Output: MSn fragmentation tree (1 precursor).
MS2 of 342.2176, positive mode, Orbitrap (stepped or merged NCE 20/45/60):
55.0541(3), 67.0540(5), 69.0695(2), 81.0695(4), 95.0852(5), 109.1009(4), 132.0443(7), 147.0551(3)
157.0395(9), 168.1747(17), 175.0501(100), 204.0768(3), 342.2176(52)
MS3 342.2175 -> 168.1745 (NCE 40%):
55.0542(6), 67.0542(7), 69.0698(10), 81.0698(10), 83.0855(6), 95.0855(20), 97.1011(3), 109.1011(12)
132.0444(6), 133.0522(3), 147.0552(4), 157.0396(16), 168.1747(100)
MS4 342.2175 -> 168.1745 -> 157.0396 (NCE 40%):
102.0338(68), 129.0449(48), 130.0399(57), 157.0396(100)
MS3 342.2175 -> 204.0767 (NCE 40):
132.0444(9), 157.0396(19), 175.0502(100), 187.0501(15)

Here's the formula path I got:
C20H28N3O2+ -(C9H6N2O2)-> C11H22N+
C20H28N3O2+ -(C10H18)-> C10H10N3O2+
- Ion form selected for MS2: [M+H]+
- Best-fit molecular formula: C20H27N3O2
- 2D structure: O=C1NCc2c(NC(=O)N3CCCC4(CCCCC4)CC3)cccc21
